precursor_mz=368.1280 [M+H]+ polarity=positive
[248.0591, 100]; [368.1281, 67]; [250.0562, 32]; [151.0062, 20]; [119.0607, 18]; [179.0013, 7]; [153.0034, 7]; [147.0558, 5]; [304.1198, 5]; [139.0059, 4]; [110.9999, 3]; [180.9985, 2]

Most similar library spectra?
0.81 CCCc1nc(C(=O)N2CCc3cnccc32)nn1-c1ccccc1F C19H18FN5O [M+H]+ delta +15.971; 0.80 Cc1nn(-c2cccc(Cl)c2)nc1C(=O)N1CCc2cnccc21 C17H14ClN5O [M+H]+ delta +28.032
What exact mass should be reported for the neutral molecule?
367.1200
Formula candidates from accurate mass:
C19H18ClN5O (+2.0 ppm), C18H23Cl2N3O (-3.0 ppm), C12H20F2N5O4P (-3.7 ppm), C11H22ClN7O3S (+3.8 ppm); 101 CHNOPSFCl formulas within 10 ppm
Formula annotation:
C19H18ClN5O
Peak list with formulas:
304.1198 C17H14N5O+; 248.0591 C12H11ClN3O+; 147.0558 C8H7N2O+; 119.0607 C7H7N2+; 110.9999 C6H4Cl+
Anyone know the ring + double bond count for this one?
13
Which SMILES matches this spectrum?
c1cncc2c1N(C(=O)c1nc(CCC)n(-c3ccccc3Cl)n1)CC2
Which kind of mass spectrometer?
Bruker timsTOF Pro 2
Which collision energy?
40 eV
Collision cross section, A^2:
193.8
